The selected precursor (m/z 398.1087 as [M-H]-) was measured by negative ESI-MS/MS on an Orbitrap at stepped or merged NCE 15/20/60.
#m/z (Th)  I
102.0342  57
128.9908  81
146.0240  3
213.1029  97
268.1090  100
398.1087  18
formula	C21H19ClFN3O2
smiles	O=C(NCc1nn(C2CCCC2)c(=O)c2ccccc12)c1c(F)cccc1Cl
